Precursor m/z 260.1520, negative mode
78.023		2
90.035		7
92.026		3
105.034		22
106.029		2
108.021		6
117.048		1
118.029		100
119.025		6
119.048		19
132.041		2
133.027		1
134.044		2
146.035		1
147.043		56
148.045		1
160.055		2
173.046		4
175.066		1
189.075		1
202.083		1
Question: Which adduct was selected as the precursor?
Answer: [M-H]-
Question: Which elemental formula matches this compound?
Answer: C13H19N5O
Question: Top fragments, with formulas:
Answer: 173.046 C8H5N4O-; 147.043 C7H5N3O-; 119.025 C6H3N2O-
Question: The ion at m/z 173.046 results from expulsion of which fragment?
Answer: C5H13N
Question: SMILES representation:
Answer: CNC1CCCN(Cc2cc(=O)n3nccc3[nH]2)C1
Question: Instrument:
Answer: Bruker timsTOF Pro 2
Question: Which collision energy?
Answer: 60 eV
Question: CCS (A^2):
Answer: 166.0
